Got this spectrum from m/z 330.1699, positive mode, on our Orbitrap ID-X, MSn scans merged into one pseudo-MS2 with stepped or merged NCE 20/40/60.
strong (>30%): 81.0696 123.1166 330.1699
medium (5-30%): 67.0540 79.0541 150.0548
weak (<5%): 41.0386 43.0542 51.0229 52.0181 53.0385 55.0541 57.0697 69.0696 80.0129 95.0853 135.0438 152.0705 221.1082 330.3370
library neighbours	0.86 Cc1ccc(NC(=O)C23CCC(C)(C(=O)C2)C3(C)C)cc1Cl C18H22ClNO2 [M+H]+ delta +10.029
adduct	[M+H]+
neutral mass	329.1627
candidate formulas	C19H23NO4 (-0.3 ppm), C10H25FN5O4P (-0.6 ppm), C16H24FNO5 (-3.7 ppm); 19 CHNOPSFCl formulas within 5 ppm
formula	C19H23NO4
fragments	152.0705 C8H10NO2+, 150.0548 C8H8NO2+, 123.1166 C9H15+, 95.0853 C7H11+, 81.0696 C6H9+, 79.0541 C6H7+, 67.0540 C5H7+, 41.0386 C3H5+
diagnostic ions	57.0697 = butyl cation
class	Lipids and lipid-like molecules > Prenol lipids
smiles	CC12CCC(C(=O)Nc3ccc4c(c3)OCCO4)(CC1=O)C2(C)C
name	N-(2,3-DIHYDRO-1,4-BENZODIOXIN-6-YL)-4,7,7-TRIMETHYL-3-OXOBICYCLO[2.2.1]HEPTANE-1-CARBOXAMIDE
